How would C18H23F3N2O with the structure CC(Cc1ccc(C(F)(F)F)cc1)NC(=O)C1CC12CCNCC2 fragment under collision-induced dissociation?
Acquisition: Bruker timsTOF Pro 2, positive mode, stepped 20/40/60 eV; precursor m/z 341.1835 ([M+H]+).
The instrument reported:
>30% at m/z 159.043 [C8H6F3+] 341.184 [C18H24F3N2O+].
5-30% at m/z 79.055 [C6H7+] 81.070 [C6H9+] 109.066 [C7H9O+] 110.097 [C7H12N+] 138.092 [C8H12NO+] 187.074 [C10H10F3+] 312.157 [C17H21F3NO+].
<5% at m/z 77.039 [C6H5+] 83.086 [C6H11+] 93.070 [C7H9+] 94.066.
CCS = 173.4
